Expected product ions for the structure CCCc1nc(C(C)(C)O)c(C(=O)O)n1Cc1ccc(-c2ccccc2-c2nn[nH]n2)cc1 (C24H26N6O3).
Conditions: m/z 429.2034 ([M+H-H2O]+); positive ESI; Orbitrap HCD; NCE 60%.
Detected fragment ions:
180.081(100)
207.092(92) (C14H11N2+)
190.065(89)
178.078(64)
191.073(51)
206.084(44) (C14H10N2+)
153.070(42) (C12H9+)
192.068(33)
70.065(32)
195.113(31) (C10H15N2O2+)
205.076(27) (C14H9N2+)
71.073(16)
